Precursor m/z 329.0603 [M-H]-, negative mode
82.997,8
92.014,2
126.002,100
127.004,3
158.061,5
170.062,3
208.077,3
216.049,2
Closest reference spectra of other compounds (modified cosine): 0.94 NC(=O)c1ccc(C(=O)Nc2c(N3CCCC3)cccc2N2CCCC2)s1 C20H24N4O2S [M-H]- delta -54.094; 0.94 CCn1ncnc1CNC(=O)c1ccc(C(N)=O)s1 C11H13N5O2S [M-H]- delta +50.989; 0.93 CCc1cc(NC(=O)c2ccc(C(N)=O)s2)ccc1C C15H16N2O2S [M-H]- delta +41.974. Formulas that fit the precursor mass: C16H14N2O4S (+0.4 ppm), C11H21Cl2N2O3P (+2.7 ppm), C9H16F5O5P (+6.1 ppm), C8H13ClF2N6O4 (+6.3 ppm); 94 CHNOPSFCl formulas within 10 ppm. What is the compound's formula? C16H14N2O4S. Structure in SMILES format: NC(=O)c1ccc(C(=O)N2Cc3ccccc3CC2C(=O)O)s1. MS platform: Bruker timsTOF Pro 2. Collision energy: 40 eV. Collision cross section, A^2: 179.2.
